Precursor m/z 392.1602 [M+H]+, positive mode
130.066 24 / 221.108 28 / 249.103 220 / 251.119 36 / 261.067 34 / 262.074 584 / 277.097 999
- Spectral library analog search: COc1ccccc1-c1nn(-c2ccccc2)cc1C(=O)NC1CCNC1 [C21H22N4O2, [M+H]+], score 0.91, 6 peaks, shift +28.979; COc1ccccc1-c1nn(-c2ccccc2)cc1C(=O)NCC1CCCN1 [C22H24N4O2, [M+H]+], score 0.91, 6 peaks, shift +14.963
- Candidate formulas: C22H21N3O4 (-0.7 ppm), C14H23ClFN7O3 (-1.5 ppm), C12H27FN3O8P (+2.4 ppm); 108 CHNOPSFCl formulas within 10 ppm
- Based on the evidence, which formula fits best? C22H21N3O4
- What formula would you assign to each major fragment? 277.097 C17H13N2O2+; 262.074 C16H10N2O2+; 249.103 C16H13N2O+
- Suggested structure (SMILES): COc1ccccc1-c1nn(-c2ccccc2)cc1C(=O)N1CCC(C(=O)O)C1
- Instrument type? Bruker timsTOF Pro 2
- Which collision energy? 40 eV
- CCS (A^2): 198.8
